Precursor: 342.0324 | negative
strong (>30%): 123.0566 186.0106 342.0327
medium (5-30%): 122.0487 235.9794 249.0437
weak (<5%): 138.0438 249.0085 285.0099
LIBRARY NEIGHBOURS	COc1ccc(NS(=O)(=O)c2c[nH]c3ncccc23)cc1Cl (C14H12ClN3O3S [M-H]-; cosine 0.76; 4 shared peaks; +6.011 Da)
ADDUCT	[M-H]-
FORMULA	C13H14ClN3O4S
RDBE	8
SMILES	CNC(=O)c1cc(S(=O)(=O)Nc2ccc(OC)c(Cl)c2)c[nH]1
NAME	4-[(3-chloro-4-methoxyphenyl)sulfamoyl]-N-methyl-1H-pyrrole-2-carboxamide
INSTRUMENT	Bruker timsTOF Pro 2
COLLISION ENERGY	20 eV
CCS	173.2
